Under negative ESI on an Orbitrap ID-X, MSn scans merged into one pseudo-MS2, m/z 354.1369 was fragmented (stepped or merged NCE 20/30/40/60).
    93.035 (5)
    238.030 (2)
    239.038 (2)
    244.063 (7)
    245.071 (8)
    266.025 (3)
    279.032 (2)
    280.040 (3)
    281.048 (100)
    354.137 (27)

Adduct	[M-H]-
Formula	C20H22ClN3O
Class	Organoheterocyclic compounds > Quinolines and derivatives > Aminoquinolines and derivatives
Smiles	CCN(CC)Cc1cc(Nc2ccnc3cc(Cl)ccc23)ccc1O
Name	amodiaquine
